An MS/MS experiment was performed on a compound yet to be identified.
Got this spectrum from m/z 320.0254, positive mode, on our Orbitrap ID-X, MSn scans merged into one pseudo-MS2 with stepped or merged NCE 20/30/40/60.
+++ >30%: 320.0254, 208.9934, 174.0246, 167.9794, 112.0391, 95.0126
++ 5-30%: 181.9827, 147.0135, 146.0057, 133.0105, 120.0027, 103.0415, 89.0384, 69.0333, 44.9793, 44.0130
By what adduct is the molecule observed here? [M+H]+
Monoisotopic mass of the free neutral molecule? 319.0182
Formula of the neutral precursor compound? C14H10ClN3O2S
Please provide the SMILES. O=C(NNc1nc(-c2ccc(Cl)cc2)cs1)c1ccco1
